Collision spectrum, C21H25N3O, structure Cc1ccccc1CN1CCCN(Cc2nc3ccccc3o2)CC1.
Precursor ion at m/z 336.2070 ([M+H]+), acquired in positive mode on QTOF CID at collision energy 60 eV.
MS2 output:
strong (>30%): 105.0704
medium (5-30%): 103.0549 79.0550 77.0393
weak (<5%): 132.0452
CCS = 179.8
